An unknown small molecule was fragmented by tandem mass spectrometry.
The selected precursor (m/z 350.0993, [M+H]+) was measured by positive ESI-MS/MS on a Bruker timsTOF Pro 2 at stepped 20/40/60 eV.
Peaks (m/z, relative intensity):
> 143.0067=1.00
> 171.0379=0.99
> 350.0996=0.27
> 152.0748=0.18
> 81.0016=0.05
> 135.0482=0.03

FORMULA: C15H21ClFNO3S
SMILES: CC(CCS(C)(=O)=O)NC(=O)C(C)(C)c1ccc(Cl)cc1F
